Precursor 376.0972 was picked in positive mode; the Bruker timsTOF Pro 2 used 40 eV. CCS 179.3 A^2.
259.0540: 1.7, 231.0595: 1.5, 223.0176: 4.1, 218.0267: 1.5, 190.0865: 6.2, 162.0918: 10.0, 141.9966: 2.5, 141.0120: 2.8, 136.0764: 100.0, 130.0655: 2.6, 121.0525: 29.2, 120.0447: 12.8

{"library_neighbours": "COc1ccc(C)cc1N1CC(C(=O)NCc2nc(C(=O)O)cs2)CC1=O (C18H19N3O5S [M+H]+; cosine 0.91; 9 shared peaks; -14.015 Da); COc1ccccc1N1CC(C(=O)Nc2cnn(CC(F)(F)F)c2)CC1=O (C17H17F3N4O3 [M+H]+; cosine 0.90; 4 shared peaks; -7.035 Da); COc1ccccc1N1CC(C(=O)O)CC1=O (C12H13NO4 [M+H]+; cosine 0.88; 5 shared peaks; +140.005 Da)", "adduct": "[M+H]+", "neutral_mass": "375.0889", "candidate_formulas": "C17H17N3O5S (+2.8 ppm), C10H17F3N5O5P (-5.4 ppm), C14H13N7O6 (-7.5 ppm); 131 CHNOPSFCl formulas within 10 ppm", "formula": "C17H17N3O5S", "groups": "carboxylic acid, amide, lactam, methoxy, benzene ring, thiazole", "smiles": "COc1ccccc1N1CC(C(=O)NCc2nc(C(=O)O)cs2)CC1=O", "name": "2-({[1-(2-methoxyphenyl)-5-oxopyrrolidin-3-yl]formamido}methyl)-1,3-thiazole-4-carboxylic acid"}
